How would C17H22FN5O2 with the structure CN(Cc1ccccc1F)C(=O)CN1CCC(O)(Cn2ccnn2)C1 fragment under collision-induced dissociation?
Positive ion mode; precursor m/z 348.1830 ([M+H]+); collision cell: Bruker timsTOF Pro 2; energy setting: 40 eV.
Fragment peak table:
70.065 | 129; 82.065 | 197; 84.045 | 110; 84.081 | 42; 94.065 | 76;
95.072 | 39; 96.081 | 467; 98.006 | 34; 98.060 | 151; 106.065 | 31;
109.045 | 511; 110.061 | 54; 112.076 | 1000; 135.092 | 41; 152.086 | 35;
153.103 | 373; 163.098 | 106; 181.109 | 807; 199.070 | 46; 261.138 | 43
Ion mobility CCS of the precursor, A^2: 183.4
